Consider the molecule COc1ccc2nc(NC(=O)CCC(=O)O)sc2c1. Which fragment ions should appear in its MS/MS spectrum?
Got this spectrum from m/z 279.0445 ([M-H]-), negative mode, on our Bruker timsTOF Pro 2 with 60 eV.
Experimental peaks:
>30% | 164.0047
5-30% | 130.0171; 135.9860; 136.9936; 162.9975
<5% | 119.0259; 131.0258; 190.9887
CCS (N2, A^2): 224.9
